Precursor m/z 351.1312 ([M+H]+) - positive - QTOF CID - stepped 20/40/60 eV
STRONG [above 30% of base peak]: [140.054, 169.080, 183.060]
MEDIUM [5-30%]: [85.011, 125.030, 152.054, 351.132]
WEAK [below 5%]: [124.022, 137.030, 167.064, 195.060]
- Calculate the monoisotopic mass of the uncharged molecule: 350.1235
- Molecular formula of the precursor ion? C16H23N4OS2+
- Formula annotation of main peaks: 195.060 C9H11N2OS+, 183.060 C8H11N2OS+, 169.080 C8H13N2S+, 152.054 C8H10NS+, 140.054 C7H10NS+, 125.030 C6H7NS+
- The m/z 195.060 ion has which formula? C9H11N2OS+
- If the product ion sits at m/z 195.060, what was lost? C7H12N2S
- Write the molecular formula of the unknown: C16H22N4OS2
- What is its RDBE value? 8
- What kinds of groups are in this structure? urea, piperidine, thiazole
- Molecular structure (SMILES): CCc1nc(CCNC(=O)N2CCC(c3nccs3)CC2)cs1
